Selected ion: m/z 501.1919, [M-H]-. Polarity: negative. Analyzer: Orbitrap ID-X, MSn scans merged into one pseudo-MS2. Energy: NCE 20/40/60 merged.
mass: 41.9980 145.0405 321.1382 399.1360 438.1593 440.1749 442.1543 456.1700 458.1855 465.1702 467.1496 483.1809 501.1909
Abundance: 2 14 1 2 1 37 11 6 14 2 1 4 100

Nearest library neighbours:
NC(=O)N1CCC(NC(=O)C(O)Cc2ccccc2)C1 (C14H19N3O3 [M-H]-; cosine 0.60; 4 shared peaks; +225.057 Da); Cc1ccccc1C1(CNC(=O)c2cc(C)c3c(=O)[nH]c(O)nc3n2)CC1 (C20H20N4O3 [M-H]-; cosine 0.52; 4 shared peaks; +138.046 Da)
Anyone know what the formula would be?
C31H26N4O3
Write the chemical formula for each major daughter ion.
483.1809 C31H23N4O2-; 458.1855 C30H24N3O2-; 456.1700 C30H22N3O2-; 442.1543 C29H20N3O2-; 440.1749 C30H22N3O-; 145.0405 C8H5N2O-
Write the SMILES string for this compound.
Cc1c(-c2ccc(C(N)=O)c3[nH]c4cc(C(C)(C)O)ccc4c23)cccc1-n1cnc2ccccc2c1=O
